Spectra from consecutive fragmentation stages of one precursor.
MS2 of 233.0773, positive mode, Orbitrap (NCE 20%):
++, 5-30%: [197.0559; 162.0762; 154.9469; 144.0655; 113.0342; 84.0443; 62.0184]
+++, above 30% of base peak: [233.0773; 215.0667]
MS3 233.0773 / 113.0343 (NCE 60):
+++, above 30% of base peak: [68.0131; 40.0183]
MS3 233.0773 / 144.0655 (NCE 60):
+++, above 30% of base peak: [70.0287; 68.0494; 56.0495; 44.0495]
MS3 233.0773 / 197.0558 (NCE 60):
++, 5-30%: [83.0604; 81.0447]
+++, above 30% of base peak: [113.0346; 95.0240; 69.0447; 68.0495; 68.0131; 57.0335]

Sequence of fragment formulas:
C8H13N2O6+, minus C4H8O4 gives C4H5N2O2+
C8H13N2O6+, minus C2H3NO3 gives C6H10NO3+
C8H13N2O6+, minus H4O2 gives C8H9N2O4+
Question: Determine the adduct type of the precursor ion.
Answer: [M+H]+
Question: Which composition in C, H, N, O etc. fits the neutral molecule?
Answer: C8H12N2O6
Question: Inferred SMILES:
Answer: O=C1NC2C(O)C(O)C(O)C(CO)N2C1=O
Question: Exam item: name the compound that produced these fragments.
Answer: kifunensine
